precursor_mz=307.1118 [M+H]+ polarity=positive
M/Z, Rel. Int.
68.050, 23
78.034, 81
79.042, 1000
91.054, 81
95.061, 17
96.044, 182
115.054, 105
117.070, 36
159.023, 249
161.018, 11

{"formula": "C15H18N2O3S", "fragments": "117.070 C9H9+; 115.054 C9H7+; 79.042 C5H5N+; 78.034 C5H4N+", "name": "N-(1-methoxy-2-phenylpropan-2-yl)pyridine-3-sulfonamide", "smiles": "COCC(C)(NS(=O)(=O)c1cccnc1)c1ccccc1", "instrument": "Bruker timsTOF Pro 2", "collision_energy": "60 eV", "ccs": "167.6"}
